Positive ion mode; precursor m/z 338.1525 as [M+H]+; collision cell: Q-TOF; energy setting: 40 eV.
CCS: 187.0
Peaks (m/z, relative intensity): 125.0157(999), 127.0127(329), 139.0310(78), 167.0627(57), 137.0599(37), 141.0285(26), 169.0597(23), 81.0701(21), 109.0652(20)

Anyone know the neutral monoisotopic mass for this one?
337.1445
Precursor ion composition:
C18H25ClNO3+
Any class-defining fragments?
125.0157 = chlorobenzyl
Which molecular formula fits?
C18H24ClNO3
Q: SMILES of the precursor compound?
CC(C)C(NC(=O)C1CCC(C(=O)O)CC1)c1ccc(Cl)cc1
